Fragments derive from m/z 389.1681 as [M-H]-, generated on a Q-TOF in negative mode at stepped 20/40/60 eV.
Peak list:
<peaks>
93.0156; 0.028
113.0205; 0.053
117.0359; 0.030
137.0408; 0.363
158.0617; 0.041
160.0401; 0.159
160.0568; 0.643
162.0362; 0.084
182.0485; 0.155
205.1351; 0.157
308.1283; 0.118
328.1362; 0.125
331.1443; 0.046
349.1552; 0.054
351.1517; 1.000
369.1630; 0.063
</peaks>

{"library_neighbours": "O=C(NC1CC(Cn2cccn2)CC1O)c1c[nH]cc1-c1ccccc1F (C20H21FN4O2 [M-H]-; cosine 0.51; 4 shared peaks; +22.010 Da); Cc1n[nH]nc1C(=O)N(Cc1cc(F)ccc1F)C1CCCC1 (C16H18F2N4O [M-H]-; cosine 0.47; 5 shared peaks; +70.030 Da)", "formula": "C21H24F2N2O3", "fragments": "369.1630 C21H22FN2O3-; 351.1517 C21H20FN2O2-; 205.1351 C12H17N2O-; 162.0362 C9H5FNO-; 160.0568 C10H7FN-", "neutral_losses": "FH (hydrogen fluoride) to 369.1630", "smiles": "COCC(C)(NC(=O)CC(NC(C)=O)c1c(F)cccc1F)c1ccccc1", "name": "3-(2,6-difluorophenyl)-3-acetamido-N-(1-methoxy-2-phenylpropan-2-yl)propanamide"}
